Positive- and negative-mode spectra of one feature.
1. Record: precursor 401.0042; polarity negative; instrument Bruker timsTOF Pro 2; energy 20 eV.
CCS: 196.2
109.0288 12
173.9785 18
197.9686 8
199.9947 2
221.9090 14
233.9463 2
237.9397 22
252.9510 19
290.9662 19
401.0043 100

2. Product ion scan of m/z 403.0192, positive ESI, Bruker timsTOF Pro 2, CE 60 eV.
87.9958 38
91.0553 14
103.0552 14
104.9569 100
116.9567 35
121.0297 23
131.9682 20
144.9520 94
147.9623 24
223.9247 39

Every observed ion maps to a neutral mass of 402.0115 from 401.0042 as [M-H]-, 402.0119 from 403.0192 as [M+H]+.
Formula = C15H15ClN2O5S2
Fragments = from the [M-H]- precursor, 290.9662 C9H8ClN2O3S2-, 252.9510 C6H6ClN2O3S2-, 237.9397 C6H5ClNO3S2-, 221.9090 C5HClNO3S2-, 173.9785 C6H5ClNOS-
Smiles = C1Oc2ccccc2OC1CN(C)C(=O)c1cc(Cl)sc1S(N)(=O)=O
